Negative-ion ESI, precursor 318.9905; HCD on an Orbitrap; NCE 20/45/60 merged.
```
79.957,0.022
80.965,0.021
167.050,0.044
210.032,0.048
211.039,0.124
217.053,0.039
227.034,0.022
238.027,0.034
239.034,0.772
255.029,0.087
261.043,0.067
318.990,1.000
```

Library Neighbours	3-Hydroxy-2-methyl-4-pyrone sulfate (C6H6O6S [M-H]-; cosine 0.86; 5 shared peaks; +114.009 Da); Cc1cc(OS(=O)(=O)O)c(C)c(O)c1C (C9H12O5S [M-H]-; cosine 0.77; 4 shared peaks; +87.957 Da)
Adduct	[M-H]-
Formula	C14H8O7S
Diagnostic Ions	79.957 = SO3 radical anion
Class	Benzenoids > Anthracenes > Anthraquinones
Groups	ketone; phenol; sulfonic acid; benzene ring
Smiles	O=C1c2ccccc2C(=O)c2c1cc(S(=O)(=O)O)c(O)c2O
Name	3-Alizarinsulfonic acid
